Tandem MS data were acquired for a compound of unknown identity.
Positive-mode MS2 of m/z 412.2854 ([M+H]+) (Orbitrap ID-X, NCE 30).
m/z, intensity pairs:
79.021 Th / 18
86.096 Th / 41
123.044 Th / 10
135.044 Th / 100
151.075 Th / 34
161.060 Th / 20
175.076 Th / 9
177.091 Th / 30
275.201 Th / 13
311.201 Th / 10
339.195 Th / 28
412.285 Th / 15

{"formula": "C26H37NO3", "smiles": "CC(C)CNC(=O)C=CC=CCCCCCCCCC=Cc1ccc2c(c1)OCO2", "name": "Brachystamide b", "main_genus": "Piper"}
